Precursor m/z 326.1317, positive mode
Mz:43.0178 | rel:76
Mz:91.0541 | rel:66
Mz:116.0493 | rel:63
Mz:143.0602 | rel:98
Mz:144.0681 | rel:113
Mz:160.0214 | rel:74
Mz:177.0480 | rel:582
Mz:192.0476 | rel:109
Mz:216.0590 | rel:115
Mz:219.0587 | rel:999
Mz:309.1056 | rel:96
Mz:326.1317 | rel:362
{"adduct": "[M+H]+", "formula": "C18H19N3OS", "smiles": "Cc1ccc(NCc2nc3sc4c(c3c(=O)[nH]2)CCCC4)cc1", "instrument": "Orbitrap ID-X, MSn scans merged into one pseudo-MS2", "collision_energy": "NCE 20/30/40/60 merged"}
